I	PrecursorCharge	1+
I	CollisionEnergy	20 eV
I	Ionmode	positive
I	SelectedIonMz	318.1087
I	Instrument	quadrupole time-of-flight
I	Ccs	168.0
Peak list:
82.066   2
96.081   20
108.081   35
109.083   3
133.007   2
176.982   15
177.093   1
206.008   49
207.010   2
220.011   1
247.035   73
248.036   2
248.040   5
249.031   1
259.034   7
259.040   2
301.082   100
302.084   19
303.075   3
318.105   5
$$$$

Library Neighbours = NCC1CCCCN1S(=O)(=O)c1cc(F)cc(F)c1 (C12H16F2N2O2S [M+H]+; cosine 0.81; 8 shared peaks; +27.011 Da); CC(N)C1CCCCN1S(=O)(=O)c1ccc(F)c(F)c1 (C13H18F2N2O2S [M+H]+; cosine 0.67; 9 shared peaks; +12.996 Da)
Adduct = [M+NH4]+
Neutral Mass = 300.0744
Formula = C13H14F2N2O2S
Fragments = 301.082 C13H15F2N2O2S+; 247.035 C9H9F2N2O2S+; 206.008 C7H6F2NO2S+; 108.081 C7H10N+; 96.081 C6H10N+
Smiles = N#CCCN(CC1CC1)S(=O)(=O)c1cccc(F)c1F
Name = N-(2-cyanoethyl)-N-(cyclopropylmethyl)-2,3-difluorobenzene-1-sulfonamide
